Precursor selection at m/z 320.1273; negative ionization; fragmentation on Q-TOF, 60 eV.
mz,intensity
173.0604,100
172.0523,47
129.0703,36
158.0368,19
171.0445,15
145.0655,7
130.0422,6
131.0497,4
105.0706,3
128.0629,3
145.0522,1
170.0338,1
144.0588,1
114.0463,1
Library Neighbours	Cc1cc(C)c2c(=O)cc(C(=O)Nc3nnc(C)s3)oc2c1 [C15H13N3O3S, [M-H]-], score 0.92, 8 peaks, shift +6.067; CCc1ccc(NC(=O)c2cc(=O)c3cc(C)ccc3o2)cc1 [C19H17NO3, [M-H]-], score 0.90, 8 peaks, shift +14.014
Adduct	[M-H]-
Candidate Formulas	C14H20N5O2P (-2.8 ppm), C14H25FNO2PS (+5.6 ppm), C20H19NO3 (-6.0 ppm), C15H19N3O5 (+6.6 ppm), C12H23ClF3NO3 (+8.5 ppm); 43 CHNOPSFCl formulas within 10 ppm
Formula	C20H19NO3
Groups	amide; benzene ring
Smiles	Cc1cccc(C)c1NC(=O)c1cc(=O)c2ccc(C)c(C)c2o1
